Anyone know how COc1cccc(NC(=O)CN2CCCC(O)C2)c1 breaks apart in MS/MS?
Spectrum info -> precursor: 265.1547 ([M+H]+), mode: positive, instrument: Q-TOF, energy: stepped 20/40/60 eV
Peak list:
  84.0813 0.04 C5H10N+
  96.0813 0.19 C6H10N+
  114.0918 1.00 C6H12NO+
  247.1448 0.09 C14H19N2O2+
  265.1552 0.42 C14H21N2O3+
CCS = 166.0
